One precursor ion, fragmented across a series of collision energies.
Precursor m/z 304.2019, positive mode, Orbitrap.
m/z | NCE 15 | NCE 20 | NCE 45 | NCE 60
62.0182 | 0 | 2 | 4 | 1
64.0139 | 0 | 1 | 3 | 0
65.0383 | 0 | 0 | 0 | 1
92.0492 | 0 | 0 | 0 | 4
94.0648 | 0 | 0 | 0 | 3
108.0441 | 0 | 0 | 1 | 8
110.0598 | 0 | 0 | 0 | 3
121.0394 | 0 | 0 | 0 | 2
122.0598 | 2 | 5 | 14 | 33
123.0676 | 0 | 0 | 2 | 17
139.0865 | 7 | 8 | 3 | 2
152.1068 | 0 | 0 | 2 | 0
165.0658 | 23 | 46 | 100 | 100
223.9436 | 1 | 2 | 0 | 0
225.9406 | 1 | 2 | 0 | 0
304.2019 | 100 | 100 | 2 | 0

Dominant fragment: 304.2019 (C17H26N3O2+) at low energy, 165.0658 (C8H9N2O2+) at high energy.
ADDUCT	[M+H]+
FRAGMENTS	165.0658 C8H9N2O2+, 123.0676 C7H9NO+, 122.0598 C7H8NO+
FORMULA	C17H25N3O2
SMILES	COc1ccncc1CNC(=O)NC1CC1C1CCCCC1
